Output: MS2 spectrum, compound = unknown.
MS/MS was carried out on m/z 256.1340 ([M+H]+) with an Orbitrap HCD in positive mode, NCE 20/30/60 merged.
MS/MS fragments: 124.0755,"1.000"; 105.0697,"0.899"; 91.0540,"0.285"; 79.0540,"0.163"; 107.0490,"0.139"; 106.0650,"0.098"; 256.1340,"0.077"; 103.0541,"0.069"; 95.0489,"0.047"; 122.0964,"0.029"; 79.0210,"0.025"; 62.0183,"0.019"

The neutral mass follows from [M+H]+ as 256.1340 - 1.0073 = 255.1267 Da.
9 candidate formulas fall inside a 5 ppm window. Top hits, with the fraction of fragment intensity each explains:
C9H17N7S +0.4 ppm, 56%
C13H18FNO3 -1.4 ppm, 98%
C16H17NO2 +3.1 ppm, 98%
C6H18FN7OS -4.1 ppm, 92%
C6H15F2N7O2 +4.7 ppm, 91%
Fragment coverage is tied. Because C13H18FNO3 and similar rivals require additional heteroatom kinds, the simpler C16H17NO2 is chosen (+3.1 ppm; RDBE 9).
Interpreting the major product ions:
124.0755 C7H10NO+, loss of C9H8O
107.0490 C7H7O+, loss of C9H11NO
105.0697 C8H9+, loss of C8H9NO2
91.0540 C7H7+, loss of C9H11NO2; benzyl/tropylium
79.0540 C6H7+, loss of C10H11NO2
Assign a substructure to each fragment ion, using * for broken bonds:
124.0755 *Nc1cc(C)ccc1O
107.0490 *c1cc(C)ccc1O
105.0697 *CCc1ccccc1
91.0540 *Cc1ccccc1
Annotated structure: N-(2-hydroxy-5-methylphenyl)-3-phenylpropanamide (C16H17NO2), Cc1ccc(O)c(NC(=O)CCc2ccccc2)c1
